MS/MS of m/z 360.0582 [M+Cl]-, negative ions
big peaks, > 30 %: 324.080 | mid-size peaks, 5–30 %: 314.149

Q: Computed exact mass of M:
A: 325.0885
Q: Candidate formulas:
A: C11H20ClF4NOS (-0.7 ppm), C17H15N3O2S (+0.9 ppm), C10H19ClF3NO5 (-4.9 ppm); 34 CHNOPSFCl formulas within 5 ppm
Q: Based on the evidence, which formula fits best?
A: C17H15N3O2S
Q: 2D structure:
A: CCOc1ccc(-c2cccc(NC(=O)c3cccs3)c2)nn1
Q: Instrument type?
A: Orbitrap ID-X
Q: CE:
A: 20% (normalized)
